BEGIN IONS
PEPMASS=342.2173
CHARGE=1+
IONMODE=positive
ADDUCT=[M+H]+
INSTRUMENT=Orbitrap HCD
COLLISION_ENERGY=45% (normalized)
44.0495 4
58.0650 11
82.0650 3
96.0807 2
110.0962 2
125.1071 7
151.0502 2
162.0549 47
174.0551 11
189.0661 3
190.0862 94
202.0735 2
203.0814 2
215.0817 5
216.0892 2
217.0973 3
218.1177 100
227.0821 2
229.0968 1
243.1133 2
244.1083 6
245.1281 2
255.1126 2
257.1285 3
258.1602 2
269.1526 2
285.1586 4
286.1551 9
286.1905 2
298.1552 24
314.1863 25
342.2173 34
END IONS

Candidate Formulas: C10H25F2N9O2 (+0.3 ppm), C20H27N3O2 (-0.9 ppm), C12H31N5O4S (+1.0 ppm), C15H30F3N3S (-3.6 ppm), C14H33Cl2N5 (-3.7 ppm); 13 CHNOPSFCl formulas within 5 ppm
Formula: C20H27N3O2
Groups: tertiary amine; benzene ring; pyridine; pyrrolidine
Smiles: CCOc1cc2nccc(N3CC4CN(C)CC4C3)c2cc1OCC
Name: 4-[(3aR,6aS)-5-methyl-octahydropyrrolo[3,4-c]pyrrol-2-yl]-6,7-diethoxyquinoline
